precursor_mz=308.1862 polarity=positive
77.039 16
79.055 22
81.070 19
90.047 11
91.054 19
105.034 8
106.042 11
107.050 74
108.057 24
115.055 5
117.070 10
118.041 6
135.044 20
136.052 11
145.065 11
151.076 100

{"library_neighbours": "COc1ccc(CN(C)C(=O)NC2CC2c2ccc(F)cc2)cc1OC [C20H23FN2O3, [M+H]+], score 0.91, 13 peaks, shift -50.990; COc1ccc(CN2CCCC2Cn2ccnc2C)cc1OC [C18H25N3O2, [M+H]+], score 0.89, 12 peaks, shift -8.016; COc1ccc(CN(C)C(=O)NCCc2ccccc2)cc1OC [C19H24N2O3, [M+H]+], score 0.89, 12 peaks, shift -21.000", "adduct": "[M+H]+", "formula": "C17H25NO4", "precursor_ion": "C17H26NO4+", "fragments": "151.076 C9H11O2+; 135.044 C8H7O2+; 108.057 C7H8O+; 107.050 C7H7O+; 79.055 C6H7+", "smiles": "c1c(CCC(=O)NC2CCC(O)CC2)ccc(OC)c1OC", "instrument": "Bruker timsTOF Pro 2", "collision_energy": "60 eV", "ccs": "179.8"}
